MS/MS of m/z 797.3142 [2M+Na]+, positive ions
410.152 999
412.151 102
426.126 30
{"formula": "C20H25N3O3S", "instrument": "Bruker timsTOF Pro 2", "collision_energy": "40 eV", "ccs": "265.4"}
